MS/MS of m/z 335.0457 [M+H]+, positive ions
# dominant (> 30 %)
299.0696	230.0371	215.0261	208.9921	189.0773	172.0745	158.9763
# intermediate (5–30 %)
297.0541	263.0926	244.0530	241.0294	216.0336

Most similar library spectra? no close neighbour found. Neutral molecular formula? C15H12Cl2N4O. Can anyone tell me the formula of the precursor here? C15H13Cl2N4O+. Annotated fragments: 299.0696 C15H12ClN4O+; 230.0371 C13H9ClNO+; 215.0261 C13H8ClO+; 208.9921 C11H7Cl2+; 189.0773 C9H9N4O+. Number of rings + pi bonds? 11. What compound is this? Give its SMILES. O=C1CCCC2=C1C(c1ccc(Cl)cc1Cl)n1ncnc1N2. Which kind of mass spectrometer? Orbitrap ID-X. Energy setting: 60% (normalized).
